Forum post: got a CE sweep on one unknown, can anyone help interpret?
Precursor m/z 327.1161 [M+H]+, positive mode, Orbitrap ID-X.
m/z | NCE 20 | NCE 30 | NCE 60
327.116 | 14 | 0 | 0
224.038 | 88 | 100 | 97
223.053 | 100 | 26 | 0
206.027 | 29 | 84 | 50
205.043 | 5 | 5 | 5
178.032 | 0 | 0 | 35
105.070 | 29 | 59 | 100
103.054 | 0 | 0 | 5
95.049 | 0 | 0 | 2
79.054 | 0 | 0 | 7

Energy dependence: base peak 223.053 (C10H11N2O2S+) at low CE -> 105.070 (C8H9+) at high CE.
fragments: 223.053 C10H11N2O2S+, 206.027 C10H8NO2S+, 178.032 C9H8NOS+, 105.070 C8H9+
formula: C18H18N2O2S
smiles: Cc1sc2ccn(C)c(=O)c2c1C(=O)NC(C)c1ccccc1
name: 2,5-DIMETHYL-4-OXO-N-(1-PHENYLETHYL)-4H,5H-THIENO[3,2-C]PYRIDINE-3-CARBOXAMIDE
